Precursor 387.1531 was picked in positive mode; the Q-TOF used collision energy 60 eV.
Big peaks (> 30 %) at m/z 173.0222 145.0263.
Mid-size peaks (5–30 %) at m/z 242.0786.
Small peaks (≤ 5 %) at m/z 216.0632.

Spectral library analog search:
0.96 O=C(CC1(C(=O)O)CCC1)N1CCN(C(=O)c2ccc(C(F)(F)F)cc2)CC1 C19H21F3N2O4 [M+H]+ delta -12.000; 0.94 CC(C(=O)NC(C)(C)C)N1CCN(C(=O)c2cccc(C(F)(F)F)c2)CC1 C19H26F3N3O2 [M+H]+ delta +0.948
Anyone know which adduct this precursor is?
[M+H]+
Molecular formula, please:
C18H21F3N2O4
Report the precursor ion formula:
C18H22F3N2O4+
Determine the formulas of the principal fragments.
242.0786 C12H11F3NO+, 145.0263 C7H4F3+
Molecular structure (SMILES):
CC(CC(=O)O)CC(=O)N1CCN(C(=O)c2ccc(C(F)(F)F)cc2)CC1
